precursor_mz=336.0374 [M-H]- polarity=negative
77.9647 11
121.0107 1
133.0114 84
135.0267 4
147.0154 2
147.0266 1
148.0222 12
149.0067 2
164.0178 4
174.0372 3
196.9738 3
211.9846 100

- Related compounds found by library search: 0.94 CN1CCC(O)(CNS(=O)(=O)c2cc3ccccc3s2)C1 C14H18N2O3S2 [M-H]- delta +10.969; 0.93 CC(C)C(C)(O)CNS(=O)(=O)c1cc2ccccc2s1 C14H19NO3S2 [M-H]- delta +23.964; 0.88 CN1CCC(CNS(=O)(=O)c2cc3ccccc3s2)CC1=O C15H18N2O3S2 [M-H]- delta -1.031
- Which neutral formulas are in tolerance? C15H15NO4S2 (+1.3 ppm), C12H8FN5O6 (-3.5 ppm), C14H10F2N3O3P (+5.6 ppm), C14H8N7O2P (-9.0 ppm); 98 CHNOPSFCl formulas within 10 ppm
- Which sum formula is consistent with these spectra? C15H15NO4S2
- Deduced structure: CC1C2CN(S(=O)(=O)c3csc4ccccc34)C1(C(=O)O)C2
- Instrument: Bruker timsTOF Pro 2
- Energy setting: 40 eV
- CCS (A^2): 172.1
